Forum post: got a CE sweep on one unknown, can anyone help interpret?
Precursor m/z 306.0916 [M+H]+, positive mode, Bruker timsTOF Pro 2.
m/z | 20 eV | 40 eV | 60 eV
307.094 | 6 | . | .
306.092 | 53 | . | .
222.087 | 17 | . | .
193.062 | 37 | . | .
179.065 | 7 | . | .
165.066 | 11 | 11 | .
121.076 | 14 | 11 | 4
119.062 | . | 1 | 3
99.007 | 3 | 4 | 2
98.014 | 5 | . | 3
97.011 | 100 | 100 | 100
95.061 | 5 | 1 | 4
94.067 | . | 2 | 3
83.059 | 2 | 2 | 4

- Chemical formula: C14H15N3O3S
- SMILES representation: Cn1cc(C2C(C(=O)O)CC(=O)N2Cc2ccsc2)cn1
